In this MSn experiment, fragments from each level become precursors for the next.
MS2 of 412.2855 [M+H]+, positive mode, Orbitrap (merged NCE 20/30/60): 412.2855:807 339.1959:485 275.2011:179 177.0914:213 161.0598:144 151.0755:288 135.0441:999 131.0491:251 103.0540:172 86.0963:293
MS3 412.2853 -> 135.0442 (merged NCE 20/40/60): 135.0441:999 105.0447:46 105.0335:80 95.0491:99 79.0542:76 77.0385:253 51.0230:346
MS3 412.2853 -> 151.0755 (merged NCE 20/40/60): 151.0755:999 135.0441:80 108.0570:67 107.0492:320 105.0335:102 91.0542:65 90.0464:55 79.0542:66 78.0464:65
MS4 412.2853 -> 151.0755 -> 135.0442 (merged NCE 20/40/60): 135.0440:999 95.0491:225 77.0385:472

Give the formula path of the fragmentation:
C26H38NO3+ -(C18H31NO)-> C8H7O2+
1. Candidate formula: C26H37NO3
2. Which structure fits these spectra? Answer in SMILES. CC(C)CNC(=O)C=CC=CCCCCCCCCC=Cc1ccc2c(c1)OCO2
3. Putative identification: Brachystamide b
4. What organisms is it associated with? Piper retrofractum, Piper sarmentosum, among others
